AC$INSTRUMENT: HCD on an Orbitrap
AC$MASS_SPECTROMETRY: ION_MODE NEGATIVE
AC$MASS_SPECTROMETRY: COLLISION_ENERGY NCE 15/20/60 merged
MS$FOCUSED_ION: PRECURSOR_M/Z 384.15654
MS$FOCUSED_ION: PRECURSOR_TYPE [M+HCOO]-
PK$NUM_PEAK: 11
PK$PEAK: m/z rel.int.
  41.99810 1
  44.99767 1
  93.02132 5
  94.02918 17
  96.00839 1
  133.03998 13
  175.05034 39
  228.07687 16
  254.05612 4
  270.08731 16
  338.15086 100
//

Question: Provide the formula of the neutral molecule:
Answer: C19H21N3O3
Question: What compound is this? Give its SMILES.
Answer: O=C(C)Nc1cccc(NC(=O)c2ccnc(OC3CCCC3)c2)c1
